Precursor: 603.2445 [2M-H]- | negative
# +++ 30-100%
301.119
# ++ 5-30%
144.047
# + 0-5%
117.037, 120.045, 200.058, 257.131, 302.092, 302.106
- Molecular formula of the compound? C16H18N2O4
- Major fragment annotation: 301.119 C16H17N2O4-; 144.047 C9H6NO-; 120.045 C7H6NO-
- Structure, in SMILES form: O=C(NC(C(=O)O)C(C)(C)C)c1coc(-c2ccccc2)n1
- Instrument: Bruker timsTOF Pro 2
- Energy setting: stepped 20/40/60 eV
